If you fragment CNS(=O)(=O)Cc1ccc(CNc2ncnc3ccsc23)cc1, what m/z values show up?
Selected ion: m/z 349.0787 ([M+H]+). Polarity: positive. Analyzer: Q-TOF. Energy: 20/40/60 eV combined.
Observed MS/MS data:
abundant (30-100%): 349.0795 [C15H17N4O2S2+], 255.0824 [C14H13N3S+], 254.0754 [C14H12N3S+], 104.0624 [C8H8+]
less abundant (5-30%): 198.0590 [C9H12NO2S+], 152.0278 [C6H6N3S+], 151.0204 [C8H7OS+], 103.0545 [C8H7+], 91.0548 [C7H7+], 78.0470 [C6H6+]
low abundance (0-5%): 119.0497, 77.0394 [C6H5+]
CCS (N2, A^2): 176.8
